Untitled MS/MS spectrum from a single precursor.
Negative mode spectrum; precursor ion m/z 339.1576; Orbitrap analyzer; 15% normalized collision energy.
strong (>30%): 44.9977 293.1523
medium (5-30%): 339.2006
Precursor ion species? [M+HCOO]-. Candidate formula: C16H18N6. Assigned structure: CC(C)c1ccc2ncnc(NCc3nccc(N)n3)c2c1.
